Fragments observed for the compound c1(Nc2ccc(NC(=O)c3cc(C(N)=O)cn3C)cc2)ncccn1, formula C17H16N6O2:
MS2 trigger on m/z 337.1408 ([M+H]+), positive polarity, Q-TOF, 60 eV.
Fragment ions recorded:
**large (>30%)** 107.037 / 108.045 / 170.073 / 185.083 / 213.078
**medium (5-30%)** 79.042 / 80.050 / 82.066 / 133.040 / 134.048 / 151.051 / 158.072 / 168.057 / 169.077 / 223.099 / 248.095
